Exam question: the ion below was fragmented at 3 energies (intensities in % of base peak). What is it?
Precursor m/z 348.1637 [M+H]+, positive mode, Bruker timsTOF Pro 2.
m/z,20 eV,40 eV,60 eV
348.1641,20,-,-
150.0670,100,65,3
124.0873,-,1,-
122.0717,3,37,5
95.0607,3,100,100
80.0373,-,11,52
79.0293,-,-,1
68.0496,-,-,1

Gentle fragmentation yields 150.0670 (C7H8N3O+) as the main ion, while stronger fragmentation makes 95.0607 (C5H7N2+) the main ion.
fragments: 150.0670 C7H8N3O+; 122.0717 C6H8N3+; 95.0607 C5H7N2+; 80.0373 C4H4N2+
formula: C17H19F2N5O
smiles: CN(C)c1cnc(C(=O)N2CCN(c3cccc(F)c3F)CC2)cn1
